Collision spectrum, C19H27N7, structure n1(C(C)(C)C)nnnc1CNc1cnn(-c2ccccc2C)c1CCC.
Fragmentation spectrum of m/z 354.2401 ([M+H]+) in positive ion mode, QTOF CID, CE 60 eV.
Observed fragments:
{m=91.0544;h=725|m=94.0653;h=270|m=118.0656;h=537|m=130.0659;h=337|m=157.0779;h=585|m=160.1128;h=381|m=169.0787;h=292|m=171.0909;h=655|m=172.0987;h=282|m=181.0769;h=461|m=184.0879;h=999|m=198.1033;h=960}
Ion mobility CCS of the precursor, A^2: 190.5
